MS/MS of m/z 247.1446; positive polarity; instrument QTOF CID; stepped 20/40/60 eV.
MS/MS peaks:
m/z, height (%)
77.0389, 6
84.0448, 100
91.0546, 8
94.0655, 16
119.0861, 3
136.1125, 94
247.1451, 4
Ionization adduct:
[M+H]+
Neutral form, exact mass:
246.1368
Parent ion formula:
C14H19N2O2+
Fragment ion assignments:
136.1125 C9H14N+, 94.0655 C6H8N+, 91.0546 C7H7+, 84.0448 C4H6NO+, 77.0389 C6H5+
Label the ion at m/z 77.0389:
C6H5+
The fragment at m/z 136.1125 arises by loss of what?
C5H5NO2
Fingerprint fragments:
91.0546 = benzyl/tropylium; 77.0389 = phenyl
Proposed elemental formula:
C14H18N2O2
How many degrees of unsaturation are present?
7
What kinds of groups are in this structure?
amide; lactam; benzene ring
Annotation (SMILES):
CC(C)c1cccc(NC(=O)C2CCC(=O)N2)c1
